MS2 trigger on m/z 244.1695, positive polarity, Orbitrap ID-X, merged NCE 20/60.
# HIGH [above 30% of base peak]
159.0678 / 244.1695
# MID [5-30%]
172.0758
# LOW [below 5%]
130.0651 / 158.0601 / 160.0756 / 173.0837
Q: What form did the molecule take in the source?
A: [M+H]+
Q: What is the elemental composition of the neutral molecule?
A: C16H21NO
Q: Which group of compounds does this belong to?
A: Organoheterocyclic compounds / Quinolines and derivatives
Q: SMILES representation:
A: CCCCCCCc1cc(=O)c2ccccc2[nH]1
Q: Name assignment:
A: 2-heptylquinolin-4(1H)-one
Q: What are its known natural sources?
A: Ruta graveolens, Pseudomonas aeruginosa
